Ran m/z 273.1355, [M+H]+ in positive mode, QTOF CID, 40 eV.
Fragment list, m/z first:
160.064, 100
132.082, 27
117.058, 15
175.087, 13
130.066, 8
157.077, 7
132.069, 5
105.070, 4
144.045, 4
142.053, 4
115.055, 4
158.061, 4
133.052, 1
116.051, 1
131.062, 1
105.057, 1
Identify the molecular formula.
C14H16N4O2
Connectivity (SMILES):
CCc1noc(CNc2cccc3c2CCNC3=O)n1
